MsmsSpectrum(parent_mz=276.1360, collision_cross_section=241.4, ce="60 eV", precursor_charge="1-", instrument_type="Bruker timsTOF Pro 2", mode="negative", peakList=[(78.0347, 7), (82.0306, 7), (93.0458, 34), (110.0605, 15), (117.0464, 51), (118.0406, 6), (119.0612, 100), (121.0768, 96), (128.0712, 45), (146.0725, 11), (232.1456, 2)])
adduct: [M-H]-
neutral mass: 277.1426
precursor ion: C14H18N3O3-
fragments: 128.0712 C6H10NO2-; 121.0768 C7H9N2-; 119.0612 C7H7N2-; 117.0464 C7H5N2-; 93.0458 C5H5N2-
formula: C14H19N3O3
rdbe: 7
groups: carboxylic acid, amide, pyrazole
name: 3-(4,5,6,7-tetrahydro-1H-indazole-3-amido)cyclopentane-1-carboxylic acid
smiles: O=C(NC1CCC(C(=O)O)C1)c1n[nH]c2c1CCCC2
